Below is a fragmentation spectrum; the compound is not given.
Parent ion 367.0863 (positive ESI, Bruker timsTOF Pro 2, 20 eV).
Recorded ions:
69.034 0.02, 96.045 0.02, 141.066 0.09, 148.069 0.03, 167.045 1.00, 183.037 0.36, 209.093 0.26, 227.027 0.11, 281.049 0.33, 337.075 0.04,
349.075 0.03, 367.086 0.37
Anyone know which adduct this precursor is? [M+H]+. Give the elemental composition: C17H16ClFN2O4. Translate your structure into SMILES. O=C1NC(=O)C2CN(C(=O)C3CCOC3c3ccc(Cl)c(F)c3)CC12.
